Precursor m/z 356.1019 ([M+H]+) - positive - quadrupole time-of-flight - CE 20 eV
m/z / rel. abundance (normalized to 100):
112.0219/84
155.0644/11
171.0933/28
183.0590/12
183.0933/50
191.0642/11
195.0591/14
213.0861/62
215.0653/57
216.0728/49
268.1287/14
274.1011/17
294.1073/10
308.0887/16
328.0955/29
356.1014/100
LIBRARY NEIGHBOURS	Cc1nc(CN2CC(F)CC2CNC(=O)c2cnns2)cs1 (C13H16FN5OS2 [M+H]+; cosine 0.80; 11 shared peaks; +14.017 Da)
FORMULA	C14H18FN5OS2
PRECURSOR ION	C14H19FN5OS2+
SMILES	Cc1nc(CN2CC(F)CC2CN(C)C(=O)c2cnns2)cs1
